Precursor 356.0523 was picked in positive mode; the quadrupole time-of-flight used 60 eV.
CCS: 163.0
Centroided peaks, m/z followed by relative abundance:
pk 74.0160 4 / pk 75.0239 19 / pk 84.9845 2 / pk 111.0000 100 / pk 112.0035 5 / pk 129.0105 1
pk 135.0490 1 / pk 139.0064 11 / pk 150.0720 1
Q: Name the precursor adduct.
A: [M+H]+
Q: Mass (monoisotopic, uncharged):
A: 355.0445
Q: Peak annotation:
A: 111.0000 C6H4Cl+
Q: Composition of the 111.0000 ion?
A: C6H4Cl+
Q: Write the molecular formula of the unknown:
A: C16H15ClFNO3S
Q: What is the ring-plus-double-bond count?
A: 9
Q: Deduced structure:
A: O=S(=O)(c1ccccc1Cl)N1CCOCC1c1cccc(F)c1
